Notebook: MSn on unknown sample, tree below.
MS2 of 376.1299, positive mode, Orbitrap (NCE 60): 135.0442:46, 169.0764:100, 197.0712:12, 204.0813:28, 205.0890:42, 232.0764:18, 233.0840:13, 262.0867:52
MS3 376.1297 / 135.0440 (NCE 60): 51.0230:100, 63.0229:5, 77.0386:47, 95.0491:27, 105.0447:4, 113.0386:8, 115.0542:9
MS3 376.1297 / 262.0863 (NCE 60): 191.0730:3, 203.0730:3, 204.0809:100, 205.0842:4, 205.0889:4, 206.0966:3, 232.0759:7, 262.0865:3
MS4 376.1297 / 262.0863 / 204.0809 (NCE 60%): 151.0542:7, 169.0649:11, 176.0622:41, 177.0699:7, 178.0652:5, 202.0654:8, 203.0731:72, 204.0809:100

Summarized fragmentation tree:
C21H18N3O4+, minus C13H11N3O2 gives C8H7O2+
C21H18N3O4+, minus C4H6N2O2 gives C17H12NO2+, minus C2H2O2 gives C15H10N+
Q: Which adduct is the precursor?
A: [M+H]+
Q: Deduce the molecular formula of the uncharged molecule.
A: C21H17N3O4
Q: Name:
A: Nortadalafil
Q: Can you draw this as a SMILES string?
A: N1CC(=O)N2C(Cc3c([nH]c4ccccc34)C2c2ccc3c(c2)OCO3)C1=O
